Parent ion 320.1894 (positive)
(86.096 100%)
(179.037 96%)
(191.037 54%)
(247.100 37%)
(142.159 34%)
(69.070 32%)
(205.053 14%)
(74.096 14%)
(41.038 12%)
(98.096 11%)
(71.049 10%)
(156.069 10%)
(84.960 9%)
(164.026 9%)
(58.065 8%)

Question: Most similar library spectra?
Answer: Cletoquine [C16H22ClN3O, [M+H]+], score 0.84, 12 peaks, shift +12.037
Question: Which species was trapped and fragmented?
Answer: [M+H]+
Question: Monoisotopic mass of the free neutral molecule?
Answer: 319.1815
Question: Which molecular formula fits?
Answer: C18H26ClN3
Question: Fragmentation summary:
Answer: 191.037 C10H8ClN2+; 179.037 C9H8ClN2+; 86.096 C5H12N+
Question: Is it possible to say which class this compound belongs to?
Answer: Aminoquinolines and derivatives
Question: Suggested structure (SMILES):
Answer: CCN(CC)CCCC(C)Nc1ccnc2cc(Cl)ccc12
Question: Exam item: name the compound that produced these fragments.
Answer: Chloroquine
Question: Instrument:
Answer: Orbitrap ID-X
Question: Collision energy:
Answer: NCE 60
